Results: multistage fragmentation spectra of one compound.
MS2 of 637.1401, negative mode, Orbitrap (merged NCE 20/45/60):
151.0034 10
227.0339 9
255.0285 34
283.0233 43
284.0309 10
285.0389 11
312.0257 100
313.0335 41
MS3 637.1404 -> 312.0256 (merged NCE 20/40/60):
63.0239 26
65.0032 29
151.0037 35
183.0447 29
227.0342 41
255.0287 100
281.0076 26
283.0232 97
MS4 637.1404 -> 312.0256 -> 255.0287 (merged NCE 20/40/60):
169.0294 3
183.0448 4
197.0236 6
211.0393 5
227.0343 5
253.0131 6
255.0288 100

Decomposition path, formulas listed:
C28H29O17- -(C12H21O10)-> C16H8O7- -(C2HO2)-> C14H7O5-
Q: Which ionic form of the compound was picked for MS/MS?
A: [M-H]-
Q: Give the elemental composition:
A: C28H30O17
Q: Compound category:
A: Phenylpropanoids and polyketides > Flavonoids > Flavonoid glycosides
Q: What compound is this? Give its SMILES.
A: O=c1c(OC2OC(CO)C(O)C(O)C2OC2OC(CO)C(O)C(O)C2O)c(-c2ccc(O)cc2)oc2cc3c(c(O)c12)OCO3
